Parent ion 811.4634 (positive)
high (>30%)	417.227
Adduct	[2M+Na]+
Formula	C23H30N4O2
Fragments	417.227 C23H30N4NaO2+
Instrument	Bruker timsTOF Pro 2
Collision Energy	20/40/60 eV combined
Ccs	283.9
